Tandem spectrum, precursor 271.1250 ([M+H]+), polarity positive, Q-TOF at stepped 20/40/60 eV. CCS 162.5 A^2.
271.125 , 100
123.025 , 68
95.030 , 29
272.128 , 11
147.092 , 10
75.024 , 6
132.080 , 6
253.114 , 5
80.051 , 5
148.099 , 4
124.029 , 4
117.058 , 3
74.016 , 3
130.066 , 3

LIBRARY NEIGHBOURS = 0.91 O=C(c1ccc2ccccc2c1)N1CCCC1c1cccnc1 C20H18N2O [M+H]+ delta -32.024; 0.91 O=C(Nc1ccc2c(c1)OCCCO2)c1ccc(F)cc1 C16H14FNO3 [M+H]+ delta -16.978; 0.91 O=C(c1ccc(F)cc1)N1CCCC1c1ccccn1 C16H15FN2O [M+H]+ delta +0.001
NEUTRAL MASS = 270.1168
FORMULA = C16H15FN2O
PRECURSOR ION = C16H16FN2O+
FRAGMENTS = 253.114 C16H14FN2+, 132.080 C9H10N+, 123.025 C7H4FO+, 95.030 C6H4F+
GROUPS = amide, benzene ring, pyridine, pyrrolidine, aryl fluoride
SMILES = O=C(c1ccccc1F)N1CCCC1c1cccnc1
